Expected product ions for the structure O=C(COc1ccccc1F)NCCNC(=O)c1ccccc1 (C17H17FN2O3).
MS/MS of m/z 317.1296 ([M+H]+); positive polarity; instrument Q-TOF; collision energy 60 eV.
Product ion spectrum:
M/Z|Height
77.039|1.00
105.034|0.49
85.052|0.06
84.068|0.05
148.076|0.02
CCS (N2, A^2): 176.5
